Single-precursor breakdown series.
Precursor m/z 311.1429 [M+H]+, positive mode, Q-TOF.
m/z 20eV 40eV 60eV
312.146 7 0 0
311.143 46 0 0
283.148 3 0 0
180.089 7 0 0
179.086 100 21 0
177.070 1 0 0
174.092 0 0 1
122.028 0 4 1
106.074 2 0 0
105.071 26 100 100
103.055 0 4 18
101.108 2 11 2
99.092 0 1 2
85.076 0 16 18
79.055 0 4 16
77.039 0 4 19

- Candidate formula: C15H22N2O3S
- Propose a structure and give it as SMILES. CS(=O)(=O)N1CCN(C(=O)Cc2cccc(C)c2)CC1C
